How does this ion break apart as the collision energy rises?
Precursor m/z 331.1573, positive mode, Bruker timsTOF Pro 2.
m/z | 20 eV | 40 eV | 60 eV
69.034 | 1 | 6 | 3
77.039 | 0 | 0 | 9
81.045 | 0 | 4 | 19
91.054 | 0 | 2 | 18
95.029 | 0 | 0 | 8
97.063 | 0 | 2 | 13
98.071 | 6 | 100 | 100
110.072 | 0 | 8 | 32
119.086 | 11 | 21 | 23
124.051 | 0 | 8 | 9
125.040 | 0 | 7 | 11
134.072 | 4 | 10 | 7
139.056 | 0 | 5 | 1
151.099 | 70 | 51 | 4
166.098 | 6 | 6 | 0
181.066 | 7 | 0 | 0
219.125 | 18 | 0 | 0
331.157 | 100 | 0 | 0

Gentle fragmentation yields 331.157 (C17H20FN4O2+) as the main ion, while stronger fragmentation makes 98.071 (C4H8N3+) the main ion.
{"adduct": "[M+H]+", "formula": "C17H19FN4O2", "smiles": "Cc1cc(NC(=O)CCCOc2ccccc2F)n(CCC#N)n1"}
